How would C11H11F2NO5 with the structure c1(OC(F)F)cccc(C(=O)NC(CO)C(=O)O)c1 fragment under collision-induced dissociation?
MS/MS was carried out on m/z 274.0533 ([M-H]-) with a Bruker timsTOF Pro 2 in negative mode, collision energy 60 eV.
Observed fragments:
# MEDIUM (5 to 30%)
144.056	132.049	132.045	122.061	121.033	119.051	106.040	104.052	95.030	75.024
# STRONG (over 30%)
150.057	121.028	95.032	93.034	92.027	75.025
